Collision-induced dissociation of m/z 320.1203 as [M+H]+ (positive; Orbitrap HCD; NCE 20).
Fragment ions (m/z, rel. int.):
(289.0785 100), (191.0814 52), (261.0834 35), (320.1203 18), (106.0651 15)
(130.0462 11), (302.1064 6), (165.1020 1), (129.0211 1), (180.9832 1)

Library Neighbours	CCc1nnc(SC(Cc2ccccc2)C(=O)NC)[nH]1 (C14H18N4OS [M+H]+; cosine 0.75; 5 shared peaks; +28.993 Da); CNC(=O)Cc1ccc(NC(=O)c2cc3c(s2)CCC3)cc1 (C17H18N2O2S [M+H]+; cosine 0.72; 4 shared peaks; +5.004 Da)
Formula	C16H15F2N3O2
Fragments	289.0785 C15H11F2N2O2+; 261.0834 C14H11F2N2O+; 191.0814 C10H11N2O2+; 130.0462 C6H6F2N+; 106.0651 C7H8N+
Smiles	CNC(=O)Cc1ccc(NC(=O)Nc2c(F)cccc2F)cc1
